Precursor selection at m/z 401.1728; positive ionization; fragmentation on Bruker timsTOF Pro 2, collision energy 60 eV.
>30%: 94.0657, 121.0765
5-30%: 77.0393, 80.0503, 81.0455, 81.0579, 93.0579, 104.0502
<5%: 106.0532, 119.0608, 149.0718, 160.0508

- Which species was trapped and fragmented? [M+H]+
- Based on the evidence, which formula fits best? C22H20N6O2
- 2D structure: O=C(Nc1ccccc1)Nc1ccc(-c2noc(C3CCc4cn[nH]c4C3)n2)cc1
